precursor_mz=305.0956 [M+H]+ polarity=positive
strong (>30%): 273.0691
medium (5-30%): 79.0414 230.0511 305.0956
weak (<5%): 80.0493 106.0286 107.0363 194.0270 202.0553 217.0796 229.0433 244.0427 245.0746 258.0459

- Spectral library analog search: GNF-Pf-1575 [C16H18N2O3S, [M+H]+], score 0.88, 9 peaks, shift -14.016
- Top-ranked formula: C15H16N2O3S
- Best-matching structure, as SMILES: CCc1c(C)sc(NC(=O)c2ccncc2)c1C(=O)OC
- Instrument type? Orbitrap ID-X
- Energy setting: NCE 15/20/30/60 merged
